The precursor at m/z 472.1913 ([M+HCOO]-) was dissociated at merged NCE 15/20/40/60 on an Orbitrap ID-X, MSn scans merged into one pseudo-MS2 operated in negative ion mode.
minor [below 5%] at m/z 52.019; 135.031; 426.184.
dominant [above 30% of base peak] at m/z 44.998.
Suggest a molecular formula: C23H29N3O3S. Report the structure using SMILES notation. C(c1ccccc1)C1(CNC(=O)N2CCc3c(cccc3S(=O)(=O)N(C)C)C2)CC1.
